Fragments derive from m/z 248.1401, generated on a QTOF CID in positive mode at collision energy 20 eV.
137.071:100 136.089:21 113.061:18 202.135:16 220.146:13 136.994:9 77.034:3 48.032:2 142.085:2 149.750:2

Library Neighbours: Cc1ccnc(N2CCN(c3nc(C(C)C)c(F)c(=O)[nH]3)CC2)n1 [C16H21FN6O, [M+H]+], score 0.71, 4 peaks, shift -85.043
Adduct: [M+H-H2O]+
Formula: C13H19N3O3
Fragments: 137.071 C7H9N2O+, 136.089 C7H10N3+, 113.061 C6H9O2+
Smiles: CC(C)c1cc(C(=O)NCC2(C(=O)O)CCC2)n[nH]1
Name: 1-({[5-(propan-2-yl)-1H-pyrazol-3-yl]formamido}methyl)cyclobutane-1-carboxylic acid
